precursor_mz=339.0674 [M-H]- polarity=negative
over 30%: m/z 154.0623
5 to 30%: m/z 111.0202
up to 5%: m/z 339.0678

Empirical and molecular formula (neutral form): C14H14ClFN4O3
Ion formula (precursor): C14H13ClFN4O3-
Candidate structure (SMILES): O=C1NC(=O)C2(CCN(C(=O)NCc3c(F)cccc3Cl)C2)N1
Instrument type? Bruker timsTOF Pro 2
Collision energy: 20/40/60 eV combined
